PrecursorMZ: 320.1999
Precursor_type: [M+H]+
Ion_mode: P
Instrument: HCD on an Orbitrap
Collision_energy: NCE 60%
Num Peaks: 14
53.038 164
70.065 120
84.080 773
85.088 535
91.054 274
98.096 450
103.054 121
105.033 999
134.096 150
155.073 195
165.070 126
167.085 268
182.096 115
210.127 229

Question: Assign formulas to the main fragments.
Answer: 210.127 C15H16N+; 167.085 C13H11+; 155.073 C11H9N+; 105.033 C7H5O+; 98.096 C6H12N+; 91.054 C7H7+; 85.088 C5H11N+; 84.080 C5H10N+
Question: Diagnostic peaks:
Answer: 84.080 = tetrahydropyridinium (piperidine type)
Question: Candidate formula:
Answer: C22H25NO
Question: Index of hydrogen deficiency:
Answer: 11
Question: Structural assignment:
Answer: N1(CC#CCC(O)(c2ccccc2)c2ccccc2)CCCCC1
